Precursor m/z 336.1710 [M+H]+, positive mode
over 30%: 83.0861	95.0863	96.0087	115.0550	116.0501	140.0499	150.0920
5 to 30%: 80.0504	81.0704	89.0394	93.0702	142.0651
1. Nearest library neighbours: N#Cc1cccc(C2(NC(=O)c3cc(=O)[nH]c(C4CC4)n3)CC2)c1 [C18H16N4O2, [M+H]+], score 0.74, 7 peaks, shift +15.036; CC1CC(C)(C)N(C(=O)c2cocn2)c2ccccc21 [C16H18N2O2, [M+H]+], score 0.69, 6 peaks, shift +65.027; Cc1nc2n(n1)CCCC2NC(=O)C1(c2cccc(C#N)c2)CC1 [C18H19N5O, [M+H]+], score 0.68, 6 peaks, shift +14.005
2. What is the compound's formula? C20H21N3O2
3. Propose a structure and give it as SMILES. N#Cc1cccc(C2(NC(=O)c3coc(C4CCCCC4)n3)CC2)c1
4. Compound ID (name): N-[1-(3-cyanophenyl)cyclopropyl]-2-cyclohexyl-1,3-oxazole-4-carboxamide
5. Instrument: Bruker timsTOF Pro 2
6. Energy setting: 60 eV
7. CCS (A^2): 192.1
